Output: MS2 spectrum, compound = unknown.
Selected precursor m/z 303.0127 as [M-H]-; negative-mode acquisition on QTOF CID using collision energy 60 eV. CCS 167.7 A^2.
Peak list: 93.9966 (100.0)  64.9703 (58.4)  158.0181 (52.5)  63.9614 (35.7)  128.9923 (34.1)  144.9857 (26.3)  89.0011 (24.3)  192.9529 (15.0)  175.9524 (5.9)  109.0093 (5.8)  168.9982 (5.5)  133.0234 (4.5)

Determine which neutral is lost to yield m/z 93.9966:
C9H5ClFN3
Which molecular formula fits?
C10H10ClFN4O2S
How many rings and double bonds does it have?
7
Functional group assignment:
sulfonamide; benzene ring; aryl fluoride; aryl chloride
Which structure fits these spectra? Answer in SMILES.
CN(Cc1nnc[nH]1)S(=O)(=O)c1cc(F)cc(Cl)c1
Known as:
3-chloro-5-fluoro-N-methyl-N-[(4H-1,2,4-triazol-3-yl)methyl]benzene-1-sulfonamide
